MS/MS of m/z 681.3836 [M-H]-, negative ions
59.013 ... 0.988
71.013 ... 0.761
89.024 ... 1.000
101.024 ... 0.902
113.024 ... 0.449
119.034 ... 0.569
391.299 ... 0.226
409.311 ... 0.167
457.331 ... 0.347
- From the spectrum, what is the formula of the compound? C36H58O12
- What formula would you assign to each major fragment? 119.034 C4H7O4-, 101.024 C4H5O3-, 89.024 C3H5O3-, 71.013 C3H3O2-, 59.013 C2H3O2-
- Lost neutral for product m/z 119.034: C32H50O8
- Motif-indicating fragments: 113.024 = hexuronic-acid or hexose ring fragment; 59.013 = acetate or sugar cross-ring ion
- Which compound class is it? Lipids and lipid-like molecules > Steroids and steroid derivatives
- SMILES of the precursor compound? CC1(C)CCC2(C(=O)O)C(O)CC3(C)C(=CCC4C5(C)CC(O)C(OC6OC(CO)C(O)C(O)C6O)C(CO)(CO)C5CCC43C)C2C1
- Instrument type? Orbitrap ID-X
- CE: NCE 45%
